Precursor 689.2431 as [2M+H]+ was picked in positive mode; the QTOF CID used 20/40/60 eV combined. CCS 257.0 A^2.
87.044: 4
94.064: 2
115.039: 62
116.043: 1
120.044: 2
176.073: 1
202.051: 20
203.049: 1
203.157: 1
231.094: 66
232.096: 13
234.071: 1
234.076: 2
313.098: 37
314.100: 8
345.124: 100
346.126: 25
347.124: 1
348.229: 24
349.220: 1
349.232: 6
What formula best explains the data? C18H17FN2O4. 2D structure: COC(=O)CCC(=O)Nc1cccc(C(=O)Nc2cccc(F)c2)c1.
